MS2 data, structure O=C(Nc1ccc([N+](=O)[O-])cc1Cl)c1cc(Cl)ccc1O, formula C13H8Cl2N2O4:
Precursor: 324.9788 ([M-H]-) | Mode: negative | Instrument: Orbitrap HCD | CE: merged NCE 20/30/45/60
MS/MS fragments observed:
strong (>30%): 170.996 289.001 324.978
medium (5-30%): 105.021 135.019
weak (<5%): 140.998 151.990 179.009
